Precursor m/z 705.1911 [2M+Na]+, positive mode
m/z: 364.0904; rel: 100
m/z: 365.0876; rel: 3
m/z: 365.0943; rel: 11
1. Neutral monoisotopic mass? 341.1010
2. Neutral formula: C15H17F2N3O2S
3. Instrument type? Bruker timsTOF Pro 2
4. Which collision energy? stepped 20/40/60 eV
5. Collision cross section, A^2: 254.2
